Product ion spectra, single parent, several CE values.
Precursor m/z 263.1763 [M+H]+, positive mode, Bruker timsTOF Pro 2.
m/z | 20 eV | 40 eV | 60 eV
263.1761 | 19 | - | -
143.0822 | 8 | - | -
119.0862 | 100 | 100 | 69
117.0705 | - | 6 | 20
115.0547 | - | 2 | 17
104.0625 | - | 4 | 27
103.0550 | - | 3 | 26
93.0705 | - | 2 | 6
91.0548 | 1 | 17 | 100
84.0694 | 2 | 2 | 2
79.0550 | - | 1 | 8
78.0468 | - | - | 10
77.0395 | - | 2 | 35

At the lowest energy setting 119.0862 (C9H11+) is the base peak; at the highest, 91.0548 (C7H7+) is.
{"fragments": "119.0862 C9H11+; 117.0705 C9H9+; 115.0547 C9H7+; 104.0625 C8H8+; 103.0550 C8H7+; 91.0548 C7H7+; 77.0395 C6H5+", "formula": "C15H22N2O2", "smiles": "OC(=O)CN1CCN(Cc2c(C)cccc2C)CC1"}
